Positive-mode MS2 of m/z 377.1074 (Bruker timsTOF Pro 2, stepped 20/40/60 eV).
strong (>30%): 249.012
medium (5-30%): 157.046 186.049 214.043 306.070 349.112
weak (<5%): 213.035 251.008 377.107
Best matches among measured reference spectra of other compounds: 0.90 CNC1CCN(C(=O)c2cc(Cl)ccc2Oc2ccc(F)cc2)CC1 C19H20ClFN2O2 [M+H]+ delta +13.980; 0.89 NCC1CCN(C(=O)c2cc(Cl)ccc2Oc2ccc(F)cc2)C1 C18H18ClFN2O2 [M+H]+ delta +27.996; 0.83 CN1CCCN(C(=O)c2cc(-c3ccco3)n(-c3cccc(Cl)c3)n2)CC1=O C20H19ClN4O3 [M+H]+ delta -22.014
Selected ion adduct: [M+H]+
Neutral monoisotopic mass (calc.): 376.0990
Molecular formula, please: C19H18ClFN2O3
Give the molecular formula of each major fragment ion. 349.112 C18H19ClFN2O2+, 306.070 C16H14ClFNO2+, 249.012 C13H7ClFO2+, 157.046 C11H6F+
From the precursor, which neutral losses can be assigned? CO (carbon monoxide) to 349.112
Which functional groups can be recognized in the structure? amide; lactam; benzene ring; aryl fluoride; aryl chloride
Structure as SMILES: CC1C(=O)NCCCN1C(=O)c1cc(Cl)ccc1Oc1ccc(F)cc1
